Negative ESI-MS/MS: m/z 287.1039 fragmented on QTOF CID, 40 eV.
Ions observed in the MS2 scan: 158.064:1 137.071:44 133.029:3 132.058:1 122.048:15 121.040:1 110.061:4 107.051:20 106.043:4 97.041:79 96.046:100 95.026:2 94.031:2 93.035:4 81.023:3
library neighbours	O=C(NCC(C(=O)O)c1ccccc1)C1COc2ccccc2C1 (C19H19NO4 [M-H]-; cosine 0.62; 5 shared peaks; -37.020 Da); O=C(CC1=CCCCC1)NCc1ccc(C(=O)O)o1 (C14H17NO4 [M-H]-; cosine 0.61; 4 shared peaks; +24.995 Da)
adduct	[M-H]-
formula	C15H16N2O4
fragments	137.071 C7H9N2O-, 107.051 C7H7O-, 106.043 C7H6O-, 97.041 C4H5N2O-, 93.035 C6H5O-
smiles	CC1CN(Cc2nc(C(=O)O)co2)Cc2ccccc2O1
